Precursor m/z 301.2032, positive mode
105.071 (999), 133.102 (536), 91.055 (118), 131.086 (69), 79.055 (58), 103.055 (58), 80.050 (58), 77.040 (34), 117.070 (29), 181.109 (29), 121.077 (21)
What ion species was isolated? [M+H]+. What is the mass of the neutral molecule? 300.1950. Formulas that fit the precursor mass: C17H24N4O (+3.0 ppm), C12H24F4N4 (+7.4 ppm), C16H28O5 (+7.5 ppm); 11 CHNOPSFCl formulas within 10 ppm. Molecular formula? C17H24N4O. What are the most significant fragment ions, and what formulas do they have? 133.102 C10H13+, 105.071 C8H9+, 91.055 C7H7+. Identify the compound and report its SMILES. CCc1ccccc1CCN1CC(OC)C(c2c[nH]nn2)C1. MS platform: Bruker timsTOF Pro 2. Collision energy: 40 eV. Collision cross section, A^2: 171.2.
